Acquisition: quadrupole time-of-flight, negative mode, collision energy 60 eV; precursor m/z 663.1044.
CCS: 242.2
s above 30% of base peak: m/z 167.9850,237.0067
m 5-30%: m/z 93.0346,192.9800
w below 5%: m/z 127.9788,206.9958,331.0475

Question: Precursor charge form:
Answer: [2M-H]-
Question: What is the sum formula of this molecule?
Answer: C12H11F3N4O2S
Question: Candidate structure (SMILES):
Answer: O=C(NCCOc1ccccc1)Nc1nnc(C(F)(F)F)s1
